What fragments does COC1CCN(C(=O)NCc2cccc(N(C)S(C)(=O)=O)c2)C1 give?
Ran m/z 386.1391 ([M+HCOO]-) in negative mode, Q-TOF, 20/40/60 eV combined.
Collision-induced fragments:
No.	Mass	I(rel)	Ion
1	76.969	25	CHO2S-
2	133.077	5	C8H9N2-
3	159.059	15
4	161.043	7
5	161.073	20	C9H9N2O-
6	262.158	6	C14H20N3O2-
7	263.161	6
8	340.134	100	C15H22N3O4S-
